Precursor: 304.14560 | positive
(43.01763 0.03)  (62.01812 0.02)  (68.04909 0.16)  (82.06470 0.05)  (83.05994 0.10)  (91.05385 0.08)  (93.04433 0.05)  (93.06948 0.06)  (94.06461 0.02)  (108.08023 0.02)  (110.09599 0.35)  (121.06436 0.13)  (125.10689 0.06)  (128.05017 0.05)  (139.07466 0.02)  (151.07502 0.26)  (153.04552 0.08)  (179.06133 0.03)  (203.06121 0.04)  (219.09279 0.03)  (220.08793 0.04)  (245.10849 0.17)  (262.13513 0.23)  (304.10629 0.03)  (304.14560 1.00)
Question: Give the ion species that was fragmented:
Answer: [M+H]+
Question: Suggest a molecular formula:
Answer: C16H18FN3O2
Question: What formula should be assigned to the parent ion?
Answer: C16H19FN3O2+
Question: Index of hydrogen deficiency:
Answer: 9
Question: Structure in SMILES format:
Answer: C1C2C(CC(C)N2c2nc3ccc(F)cc3o2)CN1C(C)=O
Question: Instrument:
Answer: Orbitrap ID-X
Question: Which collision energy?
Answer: NCE 20/45/60 merged
